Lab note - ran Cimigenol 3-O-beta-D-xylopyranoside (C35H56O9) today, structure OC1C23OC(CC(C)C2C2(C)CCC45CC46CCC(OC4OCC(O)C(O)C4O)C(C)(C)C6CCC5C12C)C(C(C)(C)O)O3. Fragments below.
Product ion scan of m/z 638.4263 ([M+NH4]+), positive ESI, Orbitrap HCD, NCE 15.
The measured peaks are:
122.0812:11 435.3255:20[C30H43O2+] 453.3369:81[C30H45O3+] 620.4167:100 638.4260:11
